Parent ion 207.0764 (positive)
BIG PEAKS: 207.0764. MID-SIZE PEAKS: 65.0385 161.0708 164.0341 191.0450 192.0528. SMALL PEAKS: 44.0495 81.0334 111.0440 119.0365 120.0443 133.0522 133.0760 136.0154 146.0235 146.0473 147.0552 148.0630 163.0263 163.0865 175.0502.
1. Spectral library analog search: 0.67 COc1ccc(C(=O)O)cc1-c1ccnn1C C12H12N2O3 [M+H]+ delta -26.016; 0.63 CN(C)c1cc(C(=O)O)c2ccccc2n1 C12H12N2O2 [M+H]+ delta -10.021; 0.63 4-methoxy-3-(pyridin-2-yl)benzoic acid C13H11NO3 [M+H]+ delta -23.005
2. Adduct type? [M+H]+
3. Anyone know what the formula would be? C10H10N2O3
4. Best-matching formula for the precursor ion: C10H11N2O3+
5. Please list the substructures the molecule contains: carboxylic acid, benzene ring
6. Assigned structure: CN(C)c1nc2cc(C(=O)O)ccc2o1
7. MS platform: Orbitrap ID-X, MSn scans merged into one pseudo-MS2
8. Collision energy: NCE 20/40/45/60 merged
